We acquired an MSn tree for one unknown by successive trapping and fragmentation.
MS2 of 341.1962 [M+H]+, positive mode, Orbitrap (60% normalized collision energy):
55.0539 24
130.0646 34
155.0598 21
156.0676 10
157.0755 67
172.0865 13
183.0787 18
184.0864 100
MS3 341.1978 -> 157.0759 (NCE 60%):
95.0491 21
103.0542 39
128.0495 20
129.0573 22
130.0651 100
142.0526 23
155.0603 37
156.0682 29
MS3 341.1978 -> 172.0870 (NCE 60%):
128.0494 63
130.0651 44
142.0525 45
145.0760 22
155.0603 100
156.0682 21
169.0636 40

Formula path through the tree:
C19H25N4O2+ -(C9H16N2O2)-> C10H9N2+
C19H25N4O2+ -(C9H15NO2)-> C10H10N3+
State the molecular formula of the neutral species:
C19H24N4O2
Compound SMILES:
O=C(COC1CCCCC1)N1CCc2[nH]cnc2C1c1cccnc1
